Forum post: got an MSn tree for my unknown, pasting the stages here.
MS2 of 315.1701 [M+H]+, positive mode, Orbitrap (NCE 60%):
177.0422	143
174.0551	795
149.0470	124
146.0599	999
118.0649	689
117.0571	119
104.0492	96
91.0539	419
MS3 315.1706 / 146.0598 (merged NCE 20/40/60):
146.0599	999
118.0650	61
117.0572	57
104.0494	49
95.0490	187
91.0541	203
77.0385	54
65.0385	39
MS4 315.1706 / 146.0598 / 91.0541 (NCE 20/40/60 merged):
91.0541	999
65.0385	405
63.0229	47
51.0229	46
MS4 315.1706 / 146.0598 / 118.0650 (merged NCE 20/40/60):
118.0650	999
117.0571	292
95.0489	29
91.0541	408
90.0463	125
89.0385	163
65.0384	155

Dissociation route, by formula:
C18H23N2O3+, minus C9H15NO2 gives C9H8NO+, minus C2HNO gives C7H7+
C18H23N2O3+, minus C9H15NO2 gives C9H8NO+, minus CO gives C8H8N+
- MolecularFormula: C18H22N2O3
- Molecular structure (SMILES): COc1c(C(=O)N2CCOCC2CC2CC2)[nH]c2ccccc12
